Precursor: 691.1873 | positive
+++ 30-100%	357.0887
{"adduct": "[2M+Na]+", "formula": "C16H18N2O4S", "precursor_ion": "C32H36N4NaO8S2+", "rdbe": "9", "instrument": "Bruker timsTOF Pro 2", "collision_energy": "20 eV", "ccs": "249.0"}
